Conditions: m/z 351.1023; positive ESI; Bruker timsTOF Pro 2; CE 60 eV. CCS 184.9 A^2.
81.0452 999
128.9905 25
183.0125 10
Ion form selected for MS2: [M+H]+. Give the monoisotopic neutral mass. 350.0946. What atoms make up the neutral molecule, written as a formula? C16H16ClFN4O2. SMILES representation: CC(C)(C)n1cc(Cn2c(-c3ccc(F)c(Cl)c3)noc2=O)cn1.
